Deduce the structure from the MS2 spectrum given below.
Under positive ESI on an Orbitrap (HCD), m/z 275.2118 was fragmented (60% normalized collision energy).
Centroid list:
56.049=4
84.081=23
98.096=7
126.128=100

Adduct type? [M+H]+. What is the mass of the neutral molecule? 274.2045. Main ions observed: 126.128 C8H16N+; 98.096 C6H12N+; 84.081 C5H10N+. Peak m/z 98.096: C6H12N+. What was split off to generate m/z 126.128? C9H11NO. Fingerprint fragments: 84.081 = tetrahydropyridinium (piperidine type). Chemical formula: C17H26N2O. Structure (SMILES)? CCCN1CCCCC1C(=O)Nc1c(C)cccc1C. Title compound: Ropivacaine.
